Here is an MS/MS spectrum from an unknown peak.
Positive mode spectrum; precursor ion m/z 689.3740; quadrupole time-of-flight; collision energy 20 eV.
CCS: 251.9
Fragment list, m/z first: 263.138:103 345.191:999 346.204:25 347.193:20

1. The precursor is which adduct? [2M+H]+
2. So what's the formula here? C18H24N4O3
3. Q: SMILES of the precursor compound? C1COc2ccc(C(C)NC(=O)N(C)Cc3cnn(C)c3)cc2OC1
